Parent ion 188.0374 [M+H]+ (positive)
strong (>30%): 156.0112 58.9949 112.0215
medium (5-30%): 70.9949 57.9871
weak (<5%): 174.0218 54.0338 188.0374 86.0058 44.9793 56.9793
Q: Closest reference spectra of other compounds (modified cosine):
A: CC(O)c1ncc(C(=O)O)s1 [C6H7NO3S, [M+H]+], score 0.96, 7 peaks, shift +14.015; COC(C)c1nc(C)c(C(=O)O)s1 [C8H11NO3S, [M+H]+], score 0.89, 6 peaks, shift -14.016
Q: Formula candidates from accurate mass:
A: C5H11F2NS2 (+0.1 ppm), C7H9NO3S (-1.0 ppm), C5H3F2N5O (-2.4 ppm), C8H2FN5 (+3.7 ppm), C4H7F2NO5 (+4.8 ppm)
Q: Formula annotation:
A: C7H9NO3S
Q: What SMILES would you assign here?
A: COC(C)c1ncc(C(=O)O)s1
Q: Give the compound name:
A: 2-(1-methoxyethyl)-1,3-thiazole-5-carboxylic acid
Q: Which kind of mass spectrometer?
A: Orbitrap ID-X, MSn scans merged into one pseudo-MS2
Q: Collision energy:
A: NCE 15/20/40/60 merged
